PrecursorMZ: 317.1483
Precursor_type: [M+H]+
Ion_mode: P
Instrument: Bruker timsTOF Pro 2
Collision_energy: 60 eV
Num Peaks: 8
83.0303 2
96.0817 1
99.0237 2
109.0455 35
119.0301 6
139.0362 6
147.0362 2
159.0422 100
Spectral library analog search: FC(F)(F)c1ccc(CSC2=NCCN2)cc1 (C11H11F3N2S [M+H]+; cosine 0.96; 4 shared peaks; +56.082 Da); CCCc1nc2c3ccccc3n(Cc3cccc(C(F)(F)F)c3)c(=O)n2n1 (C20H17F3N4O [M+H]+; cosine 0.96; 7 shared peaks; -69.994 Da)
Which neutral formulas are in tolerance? C15H19F3N2O2 (+3.7 ppm), C17H26ClFS (-5.5 ppm), C10H20N8O2S (-6.2 ppm); 44 CHNOPSFCl formulas within 10 ppm
Composition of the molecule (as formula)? C15H19F3N2O2
Equivalents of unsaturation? 6
Which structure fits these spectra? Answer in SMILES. NC(=O)CC1(O)CCCN(Cc2cccc(C(F)(F)F)c2)C1
